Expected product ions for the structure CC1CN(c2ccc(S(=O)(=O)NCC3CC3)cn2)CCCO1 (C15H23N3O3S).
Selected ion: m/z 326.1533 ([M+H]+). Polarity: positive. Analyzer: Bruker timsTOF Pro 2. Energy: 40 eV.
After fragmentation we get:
MZ	Relative intensity
326.154	113
282.128	235
272.107	496
268.112	246
254.097	218
240.081	730
228.081	116
226.065	141
214.065	709
209.129	69
198.034	158
192.126	251
186.034	999
171.023	120
169.007	75
151.087	104
134.085	239
133.077	119
107.061	82
106.053	70
Ion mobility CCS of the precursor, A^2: 182.7
